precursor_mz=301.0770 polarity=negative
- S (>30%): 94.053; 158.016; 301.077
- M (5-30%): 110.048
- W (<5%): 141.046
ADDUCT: [M-H]-
FORMULA: C14H14N4O2S
NAME: 1-[(3,5-dimethyl-1H-pyrazol-4-yl)sulfonyl]-2,3-dihydro-1H-indole-6-carbonitrile
SMILES: c12ccc(C#N)cc1N(S(=O)(=O)c1c(C)n[nH]c1C)CC2
INSTRUMENT: Bruker timsTOF Pro 2
COLLISION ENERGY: 20/40/60 eV combined
CCS: 164.5
